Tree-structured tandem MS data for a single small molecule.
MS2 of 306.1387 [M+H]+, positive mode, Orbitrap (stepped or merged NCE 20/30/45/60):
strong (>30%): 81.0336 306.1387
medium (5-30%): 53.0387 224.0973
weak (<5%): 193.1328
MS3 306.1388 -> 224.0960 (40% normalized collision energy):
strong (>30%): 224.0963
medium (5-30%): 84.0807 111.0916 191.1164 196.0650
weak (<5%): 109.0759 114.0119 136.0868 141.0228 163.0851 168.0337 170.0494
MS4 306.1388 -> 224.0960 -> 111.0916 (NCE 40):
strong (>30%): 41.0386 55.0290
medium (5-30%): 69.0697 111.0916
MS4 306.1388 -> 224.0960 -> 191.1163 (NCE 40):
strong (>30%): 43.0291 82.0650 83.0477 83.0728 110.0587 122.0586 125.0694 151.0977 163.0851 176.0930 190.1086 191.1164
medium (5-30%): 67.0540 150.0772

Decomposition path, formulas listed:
C14H20N5OS+ -(C5H6O)-> C9H14N5S+ -(HS)-> C9H13N5+
{"formula": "C14H19N5OS", "class": "Triazines / Aminotriazines", "smiles": "Nc1nc(CSCc2ccco2)nc(N2CCCCC2)n1"}
